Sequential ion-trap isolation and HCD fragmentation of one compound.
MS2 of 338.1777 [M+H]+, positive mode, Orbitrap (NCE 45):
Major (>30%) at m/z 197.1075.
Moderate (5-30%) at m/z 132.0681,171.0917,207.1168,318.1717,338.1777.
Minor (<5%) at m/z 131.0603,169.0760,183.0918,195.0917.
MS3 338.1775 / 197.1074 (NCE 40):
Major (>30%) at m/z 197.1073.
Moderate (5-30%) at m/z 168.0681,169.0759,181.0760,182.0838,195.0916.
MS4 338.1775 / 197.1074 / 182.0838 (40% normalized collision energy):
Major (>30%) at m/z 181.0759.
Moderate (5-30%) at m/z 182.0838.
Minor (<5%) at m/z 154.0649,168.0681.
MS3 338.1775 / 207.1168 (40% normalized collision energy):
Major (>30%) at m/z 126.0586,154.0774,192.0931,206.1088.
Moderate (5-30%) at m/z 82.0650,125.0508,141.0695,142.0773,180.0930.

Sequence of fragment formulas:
C19H21FN5+, minus C6H8FN3 gives C13H13N2+, minus CH3 gives C12H10N2+
- Deduce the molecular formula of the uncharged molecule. C19H20FN5
- Which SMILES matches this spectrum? CCc1ncnc(N2CCC(c3ccc4cccnc4n3)CC2)c1F
